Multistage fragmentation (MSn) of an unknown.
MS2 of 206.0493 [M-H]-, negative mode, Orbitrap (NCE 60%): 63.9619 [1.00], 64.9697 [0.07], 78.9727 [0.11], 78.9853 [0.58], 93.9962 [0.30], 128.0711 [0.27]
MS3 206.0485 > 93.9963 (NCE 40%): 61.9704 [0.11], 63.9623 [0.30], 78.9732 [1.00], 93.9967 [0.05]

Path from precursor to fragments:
C7H12NO4S- -(C6H8O2)-> CH4NO2S-
formula: C7H13NO4S
smiles: CS(=O)(=O)N1CCC(C(=O)O)CC1
